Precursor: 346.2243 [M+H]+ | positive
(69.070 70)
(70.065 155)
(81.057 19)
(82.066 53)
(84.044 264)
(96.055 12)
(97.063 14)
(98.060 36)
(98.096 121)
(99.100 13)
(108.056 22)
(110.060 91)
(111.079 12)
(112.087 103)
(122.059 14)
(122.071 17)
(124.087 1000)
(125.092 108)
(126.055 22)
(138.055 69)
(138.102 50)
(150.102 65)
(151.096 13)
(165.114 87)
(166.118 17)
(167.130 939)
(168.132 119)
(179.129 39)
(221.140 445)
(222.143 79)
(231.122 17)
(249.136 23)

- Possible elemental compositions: C13H30F3N5S (-1.1 ppm), C18H27N5O2 (+1.6 ppm), C16H32N3O3P (-3.2 ppm), C17H31NO6 (+5.5 ppm), C10H28FN7O5 (+9.9 ppm); 19 CHNOPSFCl formulas within 10 ppm
- Identify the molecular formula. C18H27N5O2
- Identify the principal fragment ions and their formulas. 221.140 C11H17N4O+, 167.130 C8H15N4+, 124.087 C6H10N3+
- Diagnostic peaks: 70.065 = pyrrolinium (proline/pyrrolidine immonium)
- Common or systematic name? 1-cyclopentyl-4-[3-(propan-2-yl)-5H,6H,7H,8H-[1,2,4]triazolo[4,3-a]pyrazine-7-carbonyl]pyrrolidin-2-one
- Putative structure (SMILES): CC(C)c1nnc2n1CCN(C(=O)C1CC(=O)N(C3CCCC3)C1)C2
- Instrument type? Bruker timsTOF Pro 2
- CE: 60 eV
- Collision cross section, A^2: 184.6
